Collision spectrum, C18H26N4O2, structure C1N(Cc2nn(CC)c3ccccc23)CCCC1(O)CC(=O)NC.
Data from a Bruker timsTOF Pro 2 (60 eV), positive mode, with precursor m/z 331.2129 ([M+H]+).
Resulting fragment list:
High [above 30% of base peak]	131.061 [C8H7N2+]
Mid [5-30%]	77.039 [C6H5+] / 104.050 / 159.093 [C10H11N2+]
Low [below 5%]	103.055
Ion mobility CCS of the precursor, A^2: 180.3
